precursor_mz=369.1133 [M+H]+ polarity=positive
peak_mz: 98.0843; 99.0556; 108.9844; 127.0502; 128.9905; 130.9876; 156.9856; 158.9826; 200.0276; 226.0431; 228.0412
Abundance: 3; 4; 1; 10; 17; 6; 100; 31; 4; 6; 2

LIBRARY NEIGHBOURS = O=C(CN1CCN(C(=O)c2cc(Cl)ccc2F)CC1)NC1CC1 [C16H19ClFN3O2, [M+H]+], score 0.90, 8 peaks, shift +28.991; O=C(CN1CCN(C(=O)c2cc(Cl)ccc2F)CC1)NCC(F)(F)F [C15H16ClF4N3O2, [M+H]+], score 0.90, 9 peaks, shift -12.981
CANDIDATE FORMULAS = C16H18ClFN4O3 (+2.4 ppm), C12H22ClF4N2O2P (+4.5 ppm), C24H17ClN2 (-5.4 ppm), C18H21ClO6 (+9.1 ppm); 140 CHNOPSFCl formulas within 10 ppm
FORMULA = C16H18ClFN4O3
SMILES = O=C(c1cc(Cl)ccc1F)N1CCN(CC(=O)N2CCNC2=O)CC1
INSTRUMENT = Bruker timsTOF Pro 2
COLLISION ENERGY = 60 eV
CCS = 190.6
